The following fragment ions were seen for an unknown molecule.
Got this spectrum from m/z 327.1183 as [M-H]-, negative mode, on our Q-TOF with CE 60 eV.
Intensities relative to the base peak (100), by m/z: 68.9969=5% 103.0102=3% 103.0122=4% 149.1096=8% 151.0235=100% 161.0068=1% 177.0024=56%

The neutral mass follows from [M-H]- as 327.1183 + 1.0073 = 328.1256 Da.
Formula: C13H15F3N6O, -1.1 ppm, RDBE 8 (one of 59 candidates at 10 ppm).
What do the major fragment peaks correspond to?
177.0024 C4F3N4O-, loss of C9H14N2
151.0235 C3H2F3N4-, loss of C10H12N2O
68.9969 CF3-, loss of C12H14N6O
With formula C13H15F3N6O, the structure that explains the spectrum is O=C(Nc1nnc(C(F)(F)F)[nH]1)c1cc(C2CCCCC2)n[nH]1.
